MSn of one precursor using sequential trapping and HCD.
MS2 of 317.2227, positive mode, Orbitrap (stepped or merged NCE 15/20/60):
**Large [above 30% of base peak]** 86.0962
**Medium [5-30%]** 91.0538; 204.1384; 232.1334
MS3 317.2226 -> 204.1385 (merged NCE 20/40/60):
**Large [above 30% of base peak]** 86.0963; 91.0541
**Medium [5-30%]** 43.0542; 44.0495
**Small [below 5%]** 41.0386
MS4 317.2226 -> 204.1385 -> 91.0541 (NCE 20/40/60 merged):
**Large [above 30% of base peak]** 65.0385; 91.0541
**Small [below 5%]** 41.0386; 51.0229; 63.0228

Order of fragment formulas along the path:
C19H29N2O2+ -(C6H11NO)-> C13H18NO+ -(C6H11NO)-> C7H7+
1. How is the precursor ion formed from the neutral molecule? [M+H]+
2. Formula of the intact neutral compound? C19H28N2O2
3. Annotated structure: CC(C)CC(NC(=O)Cc1ccccc1)C(=O)N1CCCCC1
